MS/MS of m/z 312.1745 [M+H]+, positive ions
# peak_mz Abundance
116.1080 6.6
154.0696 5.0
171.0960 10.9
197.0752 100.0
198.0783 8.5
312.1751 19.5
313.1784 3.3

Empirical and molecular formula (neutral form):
C15H25N3O2S
Key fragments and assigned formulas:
197.0752 C9H13N2OS+; 171.0960 C8H15N2S+; 154.0696 C8H12NS+; 116.1080 C6H14NO+
Functional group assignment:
alcohol, urea, thiazole
Proposed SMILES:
CCc1nc(CCNC(=O)NCC2CCC(O)C2)sc1C
Which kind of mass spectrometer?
Bruker timsTOF Pro 2
CE:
20 eV
CCS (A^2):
177.6
